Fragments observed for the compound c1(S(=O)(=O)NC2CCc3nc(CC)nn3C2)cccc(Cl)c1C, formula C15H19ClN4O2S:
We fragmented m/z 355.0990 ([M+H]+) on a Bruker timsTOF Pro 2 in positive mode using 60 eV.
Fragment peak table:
# major (> 30 %)
111.0798; 124.0880 [C6H10N3+]; 125.0160 [C7H6Cl+]; 138.1035 [C7H12N3+]
# moderate (5–30 %)
89.0390 [C7H5+]; 96.0561 [C4H6N3+]; 109.0643; 110.0720 [C5H8N3+]; 126.1028 [C6H12N3+]; 136.0881; 137.0830 [C6H9N4+]; 148.0877 [C8H10N3+]; 150.1039; 151.0993; 165.1142 [C8H13N4+]
# minor (≤ 5 %)
135.0800
